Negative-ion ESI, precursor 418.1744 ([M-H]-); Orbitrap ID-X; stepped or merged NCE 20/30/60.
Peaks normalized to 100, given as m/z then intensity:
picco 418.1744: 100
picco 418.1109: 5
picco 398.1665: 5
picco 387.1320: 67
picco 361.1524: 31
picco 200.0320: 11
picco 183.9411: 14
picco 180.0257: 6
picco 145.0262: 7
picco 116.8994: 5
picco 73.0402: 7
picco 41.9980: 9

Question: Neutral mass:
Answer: 419.1821
Question: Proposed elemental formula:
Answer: C22H24F3N3O2
Question: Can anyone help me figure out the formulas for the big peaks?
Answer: 387.1320 C21H18F3N2O2-, 361.1524 C20H20F3N2O-, 41.9980 CNO-
Question: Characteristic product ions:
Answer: 41.9980 = cyanate
Question: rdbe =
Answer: 11
Question: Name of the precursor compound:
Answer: N-METHYL-3-[3-({[4-(TRIFLUOROMETHYL)PHENYL]METHYL}CARBAMOYL)PHENYL]PIPERIDINE-1-CARBOXAMIDE
Question: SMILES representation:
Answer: CNC(=O)N1CCCC(c2cccc(C(=O)NCc3ccc(C(F)(F)F)cc3)c2)C1
